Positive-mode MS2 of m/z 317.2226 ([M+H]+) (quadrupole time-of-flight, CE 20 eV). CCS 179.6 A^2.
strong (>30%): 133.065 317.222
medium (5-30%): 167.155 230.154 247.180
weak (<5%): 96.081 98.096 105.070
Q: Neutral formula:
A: C19H28N2O2
Q: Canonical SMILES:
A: Cc1ccc(C(=O)N2CCCC(CNC(=O)C(C)C)C2)c(C)c1
